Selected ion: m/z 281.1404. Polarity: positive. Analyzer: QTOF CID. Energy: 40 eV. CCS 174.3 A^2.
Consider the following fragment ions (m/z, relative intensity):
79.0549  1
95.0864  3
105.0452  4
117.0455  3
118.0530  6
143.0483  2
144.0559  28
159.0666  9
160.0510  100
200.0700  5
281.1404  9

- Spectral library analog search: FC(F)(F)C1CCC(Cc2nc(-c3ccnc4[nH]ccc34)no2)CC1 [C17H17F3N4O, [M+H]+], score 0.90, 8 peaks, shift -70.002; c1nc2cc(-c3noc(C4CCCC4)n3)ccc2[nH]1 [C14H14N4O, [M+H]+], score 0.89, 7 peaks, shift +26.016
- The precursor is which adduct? [M+H]+
- Formula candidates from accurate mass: C16H16N4O (+2.5 ppm), C16H24S2 (+4.2 ppm), C12H24O5S (-4.7 ppm), C9H13FN10 (+8.0 ppm), C13H26ClO2P (-9.9 ppm); 20 CHNOPSFCl formulas within 10 ppm
- What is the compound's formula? C16H16N4O
- Ring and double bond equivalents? 11
- Which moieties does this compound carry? pyridine
- Annotated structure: c1cc(-c2noc(C3CC34CCCC4)n2)c2cc[nH]c2n1
- Compound: 3-{1H-pyrrolo[2,3-b]pyridin-4-yl}-5-{spiro[2.4]heptan-1-yl}-1,2,4-oxadiazole
